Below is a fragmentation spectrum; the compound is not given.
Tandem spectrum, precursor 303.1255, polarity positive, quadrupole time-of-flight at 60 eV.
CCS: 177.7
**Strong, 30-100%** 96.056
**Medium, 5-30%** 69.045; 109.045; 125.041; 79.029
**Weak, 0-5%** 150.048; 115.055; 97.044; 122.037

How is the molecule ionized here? [M+H]+. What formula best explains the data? C15H15FN4O2. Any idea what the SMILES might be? O=C(Nc1ccncn1)NC1CCCOc2cc(F)ccc21.
